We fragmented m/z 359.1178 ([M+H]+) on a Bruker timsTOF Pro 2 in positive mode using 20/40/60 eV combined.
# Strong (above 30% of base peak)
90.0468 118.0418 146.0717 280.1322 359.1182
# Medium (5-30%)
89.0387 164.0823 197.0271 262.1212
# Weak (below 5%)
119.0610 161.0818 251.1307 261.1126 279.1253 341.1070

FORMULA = C17H18N4O3S
SMILES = Cc1[nH]c2ncnc(NC(=O)c3cccc(CS(C)(=O)=O)c3)c2c1C
